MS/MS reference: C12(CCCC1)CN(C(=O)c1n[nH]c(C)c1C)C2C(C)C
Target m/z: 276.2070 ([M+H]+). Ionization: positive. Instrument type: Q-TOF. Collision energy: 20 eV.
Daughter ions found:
#m/z|Abundance
81.070|0.04
95.086|0.04
123.056|1.00
137.133|0.05
140.082|0.23
152.082|0.49
154.159|0.02
276.208|0.29
CCS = 165.4
